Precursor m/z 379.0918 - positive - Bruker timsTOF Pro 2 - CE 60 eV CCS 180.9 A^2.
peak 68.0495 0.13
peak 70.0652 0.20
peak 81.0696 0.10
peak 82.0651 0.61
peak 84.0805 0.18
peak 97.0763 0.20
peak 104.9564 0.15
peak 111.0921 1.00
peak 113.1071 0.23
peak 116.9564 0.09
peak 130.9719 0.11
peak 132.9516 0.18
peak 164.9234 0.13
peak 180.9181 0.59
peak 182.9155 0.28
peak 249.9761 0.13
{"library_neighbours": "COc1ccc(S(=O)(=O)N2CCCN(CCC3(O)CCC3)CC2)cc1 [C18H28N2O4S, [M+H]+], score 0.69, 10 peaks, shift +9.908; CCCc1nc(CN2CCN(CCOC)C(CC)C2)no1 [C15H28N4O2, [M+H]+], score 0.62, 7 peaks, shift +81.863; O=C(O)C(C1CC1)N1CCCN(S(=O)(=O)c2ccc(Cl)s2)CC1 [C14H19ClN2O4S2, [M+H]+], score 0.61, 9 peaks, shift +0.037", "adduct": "[M+H]+", "formula": "C15H23ClN2O3S2", "precursor_ion": "C15H24ClN2O3S2+", "smiles": "O=S(=O)(c1ccc(Cl)s1)N1CCCN(CCC2CCCO2)CC1"}
